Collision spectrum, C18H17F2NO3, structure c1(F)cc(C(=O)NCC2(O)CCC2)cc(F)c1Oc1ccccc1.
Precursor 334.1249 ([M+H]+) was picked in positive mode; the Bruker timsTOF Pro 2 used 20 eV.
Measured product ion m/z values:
233.042: 1000 "C13H7F2O2+"
250.068: 65 "C13H10F2NO2+"
316.115: 505 "C18H16F2NO2+"
